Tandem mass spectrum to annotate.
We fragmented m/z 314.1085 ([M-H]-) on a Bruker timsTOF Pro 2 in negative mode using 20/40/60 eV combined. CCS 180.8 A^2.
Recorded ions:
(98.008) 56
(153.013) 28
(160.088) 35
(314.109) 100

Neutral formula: C15H17N5OS
Connectivity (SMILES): Cc1csc(CNC(=O)c2cc(C)nc3c2c(C)nn3C)n1
